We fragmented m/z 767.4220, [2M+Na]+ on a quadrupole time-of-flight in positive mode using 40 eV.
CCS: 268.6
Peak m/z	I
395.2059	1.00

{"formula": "C20H28N4O3", "precursor_ion": "C40H56N8NaO6+", "fragments": "395.2059 C20H28N4NaO3+"}
